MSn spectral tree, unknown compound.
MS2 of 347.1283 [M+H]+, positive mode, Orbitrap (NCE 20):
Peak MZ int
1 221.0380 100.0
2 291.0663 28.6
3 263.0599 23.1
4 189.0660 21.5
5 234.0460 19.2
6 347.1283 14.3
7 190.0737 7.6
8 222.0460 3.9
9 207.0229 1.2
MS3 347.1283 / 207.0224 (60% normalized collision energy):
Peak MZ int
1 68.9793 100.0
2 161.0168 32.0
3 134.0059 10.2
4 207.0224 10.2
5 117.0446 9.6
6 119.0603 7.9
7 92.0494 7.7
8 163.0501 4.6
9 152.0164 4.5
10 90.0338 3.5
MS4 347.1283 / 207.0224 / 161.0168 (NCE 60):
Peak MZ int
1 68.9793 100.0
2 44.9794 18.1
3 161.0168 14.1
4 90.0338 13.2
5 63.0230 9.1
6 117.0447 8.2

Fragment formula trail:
C15H19N6O2S+, minus C6H12N4 gives C9H7N2O2S+, minus CH2O2 gives C8H5N2S+
{"formula": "C15H18N6O2S", "smiles": "COC(=O)c1cccn2cc(CSc3nnnn3C(C)(C)C)nc12", "name": "methyl 2-{[(1-tert-butyl-1H-1,2,3,4-tetrazol-5-yl)sulfanyl]methyl}imidazo[1,2-a]pyridine-8-carboxylate"}
